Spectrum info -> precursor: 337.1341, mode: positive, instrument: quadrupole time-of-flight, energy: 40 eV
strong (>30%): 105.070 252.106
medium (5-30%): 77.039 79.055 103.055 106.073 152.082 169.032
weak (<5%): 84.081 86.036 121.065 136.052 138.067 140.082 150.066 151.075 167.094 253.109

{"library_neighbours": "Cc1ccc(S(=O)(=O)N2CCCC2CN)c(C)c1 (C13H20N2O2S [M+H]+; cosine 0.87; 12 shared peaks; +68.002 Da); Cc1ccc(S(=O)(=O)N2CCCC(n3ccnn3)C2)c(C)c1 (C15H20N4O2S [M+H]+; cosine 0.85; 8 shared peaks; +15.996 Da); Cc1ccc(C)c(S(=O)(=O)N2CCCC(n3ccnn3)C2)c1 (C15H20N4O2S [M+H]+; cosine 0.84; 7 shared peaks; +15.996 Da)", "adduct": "[M+H]+", "formula": "C15H20N4O3S", "diagnostic_ions": "77.039 = phenyl", "smiles": "CCc1ccccc1S(=O)(=O)N1CCCCC1c1nc(=O)[nH][nH]1", "name": "5-[1-(2-ethylbenzenesulfonyl)piperidin-2-yl]-2,3-dihydro-1H-1,2,4-triazol-3-one"}
